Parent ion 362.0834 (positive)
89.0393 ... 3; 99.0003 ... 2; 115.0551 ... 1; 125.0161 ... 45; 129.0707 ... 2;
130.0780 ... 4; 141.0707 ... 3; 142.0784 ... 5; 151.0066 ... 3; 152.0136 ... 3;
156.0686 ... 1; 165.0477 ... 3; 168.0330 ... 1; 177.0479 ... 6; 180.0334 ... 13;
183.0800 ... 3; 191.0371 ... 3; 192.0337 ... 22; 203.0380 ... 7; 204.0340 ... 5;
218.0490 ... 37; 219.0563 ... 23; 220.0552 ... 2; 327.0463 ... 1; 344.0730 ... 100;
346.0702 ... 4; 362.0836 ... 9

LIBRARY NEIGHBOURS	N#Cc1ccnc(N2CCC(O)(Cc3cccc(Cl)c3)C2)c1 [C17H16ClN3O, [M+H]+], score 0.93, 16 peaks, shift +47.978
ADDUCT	[M+H]+
NEUTRAL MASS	361.0749
FORMULA	C18H17Cl2N3O
NEUTRAL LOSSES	H2O (water) to 344.0730
GROUPS	alcohol, nitrile, benzene ring, pyridine, pyrrolidine, aryl chloride
SMILES	Cc1c(Cl)cnc(N2CCC(O)(Cc3cccc(Cl)c3)C2)c1C#N
INSTRUMENT	Bruker timsTOF Pro 2
COLLISION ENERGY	20/40/60 eV combined
CCS	184.3
